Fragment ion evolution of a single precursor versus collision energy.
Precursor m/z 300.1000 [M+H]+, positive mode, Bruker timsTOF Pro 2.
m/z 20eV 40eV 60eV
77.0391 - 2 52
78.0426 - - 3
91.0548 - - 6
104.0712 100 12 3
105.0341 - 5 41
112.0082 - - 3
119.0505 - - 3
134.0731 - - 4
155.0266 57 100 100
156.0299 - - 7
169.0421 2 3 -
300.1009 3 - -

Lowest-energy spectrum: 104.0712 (C4H10NO2+) on top. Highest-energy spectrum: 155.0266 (C8H8ClO+) on top.
1. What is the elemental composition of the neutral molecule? C14H18ClNO4
2. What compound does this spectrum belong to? 2-[3-(3-chloro-4-methoxyphenyl)-N-methylpropanamido]propanoic acid
3. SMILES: COc1ccc(CCC(=O)N(C)C(C)C(=O)O)cc1Cl
